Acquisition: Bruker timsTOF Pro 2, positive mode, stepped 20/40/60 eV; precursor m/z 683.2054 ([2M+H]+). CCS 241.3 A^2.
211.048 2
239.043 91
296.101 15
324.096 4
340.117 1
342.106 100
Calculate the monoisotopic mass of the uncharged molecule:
341.0987
Deduce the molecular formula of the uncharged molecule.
C15H14F3N3O3
Best-matching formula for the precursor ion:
C30H29F6N6O6+
What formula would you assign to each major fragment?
342.106 C15H15F3N3O3+; 324.096 C15H13F3N3O2+; 296.101 C14H13F3N3O+; 239.043 C11H6F3N2O+
Molecular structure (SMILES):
CC(C)(NC(=O)c1cccc(-n2nccc2C(F)(F)F)c1)C(=O)O
